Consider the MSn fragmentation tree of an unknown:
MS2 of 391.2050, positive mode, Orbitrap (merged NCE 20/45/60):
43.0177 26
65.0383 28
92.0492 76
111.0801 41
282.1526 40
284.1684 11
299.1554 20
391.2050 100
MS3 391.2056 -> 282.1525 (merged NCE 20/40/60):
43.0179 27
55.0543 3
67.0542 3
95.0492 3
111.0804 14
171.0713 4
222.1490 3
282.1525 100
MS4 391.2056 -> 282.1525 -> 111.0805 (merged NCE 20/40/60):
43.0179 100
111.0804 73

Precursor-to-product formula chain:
C21H31N2O3S+ -(C6H7NO)-> C15H24NO2S+ -(C8H13NOS)-> C7H11O+
{"adduct": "[M+H]+", "formula": "C21H30N2O3S", "smiles": "CC12CC(CN3CCOC4(CCS(=O)(=Nc5ccccc5)CC4)C3)(CO1)C2"}
